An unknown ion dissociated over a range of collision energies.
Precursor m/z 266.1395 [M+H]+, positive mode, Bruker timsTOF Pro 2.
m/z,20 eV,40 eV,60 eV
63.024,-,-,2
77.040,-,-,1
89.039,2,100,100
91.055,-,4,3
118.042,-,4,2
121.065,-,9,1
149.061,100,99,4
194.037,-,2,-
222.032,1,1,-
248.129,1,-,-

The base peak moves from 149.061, C9H9O2+, at the lowest energy to 89.039, C7H5+, at the highest.
Question: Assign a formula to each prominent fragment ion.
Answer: 149.061 C9H9O2+; 89.039 C7H5+
Question: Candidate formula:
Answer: C14H19NO4
Question: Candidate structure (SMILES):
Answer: CCN(CCC(=O)O)C(=O)c1ccc(COC)cc1
